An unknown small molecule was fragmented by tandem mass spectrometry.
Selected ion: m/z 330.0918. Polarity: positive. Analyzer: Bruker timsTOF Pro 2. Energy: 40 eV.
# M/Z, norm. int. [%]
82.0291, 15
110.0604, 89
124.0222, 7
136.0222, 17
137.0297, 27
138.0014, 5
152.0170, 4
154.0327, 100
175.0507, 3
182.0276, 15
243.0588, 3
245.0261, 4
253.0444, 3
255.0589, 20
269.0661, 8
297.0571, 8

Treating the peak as [M+H]+ leaves a neutral of 330.0918 - 1.0073 = 329.0845 Da.
10 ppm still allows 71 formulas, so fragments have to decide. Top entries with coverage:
C13H16FN3O4S -0.1 ppm, 98%
C9H15N9OS2 +1.3 ppm, 92%
C14H20NO4PS -1.6 ppm, 95%
C16H15N3O3S +3.4 ppm, 100%
Rather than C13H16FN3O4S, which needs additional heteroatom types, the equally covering C16H15N3O3S is selected (+3.4 ppm, RDBE 11).
Taking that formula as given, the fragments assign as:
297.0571 C15H11N3O2S+, loss of CH5O
154.0327 C7H8NOS+, loss of C9H8N2O2
137.0297 C7H7NS+, loss of C9H9N2O3
136.0222 C7H6NS+, loss of C9H10N2O3
124.0222 C6H6NS+, loss of C10H10N2O3
Structure: COc1ccccc1-c1noc(-c2cnc(C3CCCO3)s2)n1 (C16H15N3O3S).
